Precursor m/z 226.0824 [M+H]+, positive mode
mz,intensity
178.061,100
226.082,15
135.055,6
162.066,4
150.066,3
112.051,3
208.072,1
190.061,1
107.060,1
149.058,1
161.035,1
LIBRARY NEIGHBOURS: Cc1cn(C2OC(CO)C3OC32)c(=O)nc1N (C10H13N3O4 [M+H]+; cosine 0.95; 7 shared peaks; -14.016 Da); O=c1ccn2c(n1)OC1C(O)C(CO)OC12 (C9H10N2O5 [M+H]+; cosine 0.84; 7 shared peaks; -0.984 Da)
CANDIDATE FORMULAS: C9H11N3O4 (+0.7 ppm), C9H17ClFNS (-1.3 ppm), C7H13F2N3OS (+1.7 ppm), C6H12FN3O5 (-4.3 ppm)
FORMULA: C9H11N3O4
PRECURSOR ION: C9H12N3O4+
SMILES: N=c1ccn2c(n1)OC1C(O)C(CO)OC12
INSTRUMENT: Orbitrap ID-X
COLLISION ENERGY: NCE 30%
